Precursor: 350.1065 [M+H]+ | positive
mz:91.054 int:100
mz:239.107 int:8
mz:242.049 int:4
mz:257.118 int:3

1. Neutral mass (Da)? 349.0984
2. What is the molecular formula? C17H19NO5S
3. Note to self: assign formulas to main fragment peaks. 242.049 C10H12NO4S+, 91.054 C7H7+
4. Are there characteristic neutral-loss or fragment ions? 91.054 = benzyl/tropylium
5. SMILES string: CCOc1ccc(S(=O)(=O)N(C)Cc2ccccc2)cc1C(=O)O
6. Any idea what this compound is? 5-[benzyl(methyl)sulfamoyl]-2-ethoxybenzoic acid
7. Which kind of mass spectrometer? Orbitrap ID-X
8. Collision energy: NCE 15
